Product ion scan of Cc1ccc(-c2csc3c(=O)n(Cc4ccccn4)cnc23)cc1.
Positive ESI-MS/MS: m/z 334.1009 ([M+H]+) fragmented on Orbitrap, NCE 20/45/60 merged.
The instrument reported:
334.1008   1.00 = C19H16N3OS+
291.0953   0.04
242.0506   0.03 = C13H10N2OS+
241.0427   0.03 = C13H9N2OS+
227.0637   0.02 = C13H11N2S+
200.0527   0.03
110.0598   0.72
92.0492   0.26 = C6H6N+
80.0492   0.02 = C5H6N+
65.0383   0.23
